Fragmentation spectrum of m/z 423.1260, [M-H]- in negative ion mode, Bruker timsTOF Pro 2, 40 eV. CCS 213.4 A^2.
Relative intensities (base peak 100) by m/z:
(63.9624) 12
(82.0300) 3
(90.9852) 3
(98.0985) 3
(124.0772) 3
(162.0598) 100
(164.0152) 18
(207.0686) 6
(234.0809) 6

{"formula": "C19H25ClN4O3S", "smiles": "CC1CN(C(=O)Nc2cnn(-c3ccc(Cl)cc3)c2C(C)C)CCS(=O)(=O)C1"}
